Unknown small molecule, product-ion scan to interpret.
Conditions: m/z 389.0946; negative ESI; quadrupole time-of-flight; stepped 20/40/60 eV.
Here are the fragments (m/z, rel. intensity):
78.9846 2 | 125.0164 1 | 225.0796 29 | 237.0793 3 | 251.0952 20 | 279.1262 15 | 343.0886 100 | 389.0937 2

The [M+HCOO]- assignment implies a neutral mass of 389.0946 - 44.9982 = 344.0964 Da.
For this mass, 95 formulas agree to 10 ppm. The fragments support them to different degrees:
C15H21ClN2O3S +0.7 ppm, 100%
C14H13FN8S -1.1 ppm, 100%
C16H16F4N2S -1.8 ppm, 100%
C15H19Cl2FN4 -2.0 ppm, 100%
Fragment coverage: C15H21ClN2O3S equals C14H13FN8S. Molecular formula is C15H21ClN2O3S (+0.7 ppm, RDBE 6).
Fragment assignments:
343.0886 C15H20ClN2O3S-, loss of formic acid from the adduct (CH2O2)
279.1262 C15H20ClN2O-, loss of CH2O4S
251.0952 C13H16ClN2O-, loss of C3H6O4S
225.0796 C11H14ClN2O-, loss of C5H8O4S
Identified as N-[3-(4-chlorophenyl)propyl]-2-(1,1-dioxo-1lambda6-thiomorpholin-4-yl)acetamide (C15H21ClN2O3S); SMILES: O=C(CN1CCS(=O)(=O)CC1)NCCCc1ccc(Cl)cc1
Caveat: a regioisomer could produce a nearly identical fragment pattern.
